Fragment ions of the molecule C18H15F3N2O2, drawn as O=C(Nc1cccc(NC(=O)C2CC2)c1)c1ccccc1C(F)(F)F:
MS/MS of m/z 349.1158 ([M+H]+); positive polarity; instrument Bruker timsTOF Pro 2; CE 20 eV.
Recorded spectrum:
strong (>30%): 329.1106 349.1165
medium (5-30%): 309.1042 289.0980 281.0906
weak (<5%): 261.0843 241.0778 331.1060
